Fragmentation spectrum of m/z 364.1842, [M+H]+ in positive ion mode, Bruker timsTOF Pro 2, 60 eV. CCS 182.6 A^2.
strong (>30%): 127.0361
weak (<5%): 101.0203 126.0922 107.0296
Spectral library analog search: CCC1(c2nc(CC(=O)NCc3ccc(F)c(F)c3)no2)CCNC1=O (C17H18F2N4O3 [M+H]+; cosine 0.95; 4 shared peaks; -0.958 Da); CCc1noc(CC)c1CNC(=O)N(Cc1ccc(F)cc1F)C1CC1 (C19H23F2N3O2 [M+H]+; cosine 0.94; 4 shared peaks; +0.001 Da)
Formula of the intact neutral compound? C19H23F2N3O2
What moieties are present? urea, benzene ring, aryl fluoride
Which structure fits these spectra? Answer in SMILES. CCc1noc(CC)c1CNC(=O)N(Cc1c(F)cccc1F)C1CC1
